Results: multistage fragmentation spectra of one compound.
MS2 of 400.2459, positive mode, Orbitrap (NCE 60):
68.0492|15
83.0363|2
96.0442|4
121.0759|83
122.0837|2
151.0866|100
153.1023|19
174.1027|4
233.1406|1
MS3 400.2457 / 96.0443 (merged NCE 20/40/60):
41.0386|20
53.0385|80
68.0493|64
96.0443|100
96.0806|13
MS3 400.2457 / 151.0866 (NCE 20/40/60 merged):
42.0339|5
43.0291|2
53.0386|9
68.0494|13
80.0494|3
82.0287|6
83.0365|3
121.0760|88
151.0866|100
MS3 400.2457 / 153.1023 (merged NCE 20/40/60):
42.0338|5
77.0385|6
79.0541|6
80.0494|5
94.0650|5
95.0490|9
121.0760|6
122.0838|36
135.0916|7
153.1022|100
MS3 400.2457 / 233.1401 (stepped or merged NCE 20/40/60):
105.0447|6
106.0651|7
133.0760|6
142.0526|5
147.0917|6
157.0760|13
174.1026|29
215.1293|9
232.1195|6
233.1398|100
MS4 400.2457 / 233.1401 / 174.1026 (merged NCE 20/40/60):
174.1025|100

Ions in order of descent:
C20H30N7O2+, minus C12H19N5O gives C8H11N2O+
C20H30N7O2+, minus C12H17N5O gives C8H13N2O+
C20H30N7O2+, minus C8H13N3O gives C12H17N4O+, minus C2H5NO gives C10H12N3+
Give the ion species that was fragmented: [M+H]+
Best-fit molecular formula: C20H29N7O2
2D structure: CNC(=O)c1nc(C)c(C)c(N2CCC(NCc3nn(C)c4c3COCC4)C2)n1
